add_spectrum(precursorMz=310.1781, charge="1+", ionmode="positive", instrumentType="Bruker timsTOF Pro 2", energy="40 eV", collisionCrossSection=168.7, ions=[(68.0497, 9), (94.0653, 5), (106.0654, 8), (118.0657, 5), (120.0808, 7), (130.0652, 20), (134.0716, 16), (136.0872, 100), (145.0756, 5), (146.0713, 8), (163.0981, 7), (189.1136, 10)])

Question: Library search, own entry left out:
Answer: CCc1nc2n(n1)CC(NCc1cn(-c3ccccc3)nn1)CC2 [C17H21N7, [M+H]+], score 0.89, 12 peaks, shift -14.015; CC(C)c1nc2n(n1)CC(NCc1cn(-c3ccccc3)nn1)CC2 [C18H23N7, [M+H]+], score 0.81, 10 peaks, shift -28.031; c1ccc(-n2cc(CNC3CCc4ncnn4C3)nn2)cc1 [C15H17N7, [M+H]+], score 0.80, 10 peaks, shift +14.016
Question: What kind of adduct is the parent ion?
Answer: [M+H]+
Question: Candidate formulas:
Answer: C13H28FN3S2 (-0.1 ppm), C13H20FN7O (-1.7 ppm), C16H19N7 (+2.0 ppm), C11H25FN5O2P (-7.0 ppm); 23 CHNOPSFCl formulas within 10 ppm
Question: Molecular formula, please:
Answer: C16H19N7
Question: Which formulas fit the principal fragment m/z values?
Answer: 189.1136 C10H13N4+; 136.0872 C7H10N3+; 134.0716 C7H8N3+
Question: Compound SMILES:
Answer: Cc1nc2n(n1)CC(NCc1cn(-c3ccccc3)nn1)CC2
Question: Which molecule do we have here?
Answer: 2-methyl-N-[(1-phenyl-1H-1,2,3-triazol-4-yl)methyl]-5H,6H,7H,8H-[1,2,4]triazolo[1,5-a]pyridin-6-amine
